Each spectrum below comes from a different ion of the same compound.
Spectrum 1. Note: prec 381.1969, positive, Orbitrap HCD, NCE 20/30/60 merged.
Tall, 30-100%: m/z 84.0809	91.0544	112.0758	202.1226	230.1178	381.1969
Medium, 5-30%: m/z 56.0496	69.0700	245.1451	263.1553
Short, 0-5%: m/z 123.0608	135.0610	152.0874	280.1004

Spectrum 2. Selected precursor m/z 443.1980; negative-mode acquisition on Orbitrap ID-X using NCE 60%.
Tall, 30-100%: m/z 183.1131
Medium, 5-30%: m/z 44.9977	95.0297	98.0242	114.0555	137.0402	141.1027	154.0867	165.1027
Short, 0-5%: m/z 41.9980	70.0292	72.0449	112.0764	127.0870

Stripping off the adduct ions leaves 398.2002 from 381.1969 as [M+H-H2O]+; 398.1998 from 443.1980 as [M+HCOO]-.
formula: C23H27FN2O3
fragments: from the [M+HCOO]- precursor, 183.1131 C9H15N2O2-; 165.1027 C9H13N2O-; 154.0867 C8H12NO2-; 114.0555 C5H8NO2-; 98.0242 C4H4NO2-
smiles: C(C)(O)(CNC(=O)C1CCCN(C(=O)Cc2ccccc2)C1)c1ccc(F)cc1
